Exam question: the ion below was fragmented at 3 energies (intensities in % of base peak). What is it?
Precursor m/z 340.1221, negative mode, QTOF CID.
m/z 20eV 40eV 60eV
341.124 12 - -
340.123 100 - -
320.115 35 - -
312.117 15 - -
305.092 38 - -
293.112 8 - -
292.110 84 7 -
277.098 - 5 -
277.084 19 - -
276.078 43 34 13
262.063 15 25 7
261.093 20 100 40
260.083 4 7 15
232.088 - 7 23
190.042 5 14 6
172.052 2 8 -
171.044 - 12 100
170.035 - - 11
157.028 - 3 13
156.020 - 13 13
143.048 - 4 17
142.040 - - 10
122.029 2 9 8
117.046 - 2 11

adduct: [M-H]-
fragments: 320.115 C17H14N5O2-, 305.092 C16H11N5O2-, 142.040 C8H4N3-
formula: C17H16FN5O2
smiles: COCc1cccc(C(=O)Nc2cc(-n3nnnc3C)ccc2F)c1
